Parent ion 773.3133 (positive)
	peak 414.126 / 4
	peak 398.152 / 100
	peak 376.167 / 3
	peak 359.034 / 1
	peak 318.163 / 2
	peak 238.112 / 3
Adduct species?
[2M+Na]+
Give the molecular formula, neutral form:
C19H25N3O3S
Instrument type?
Bruker timsTOF Pro 2
CE:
40 eV
Collision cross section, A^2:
274.9
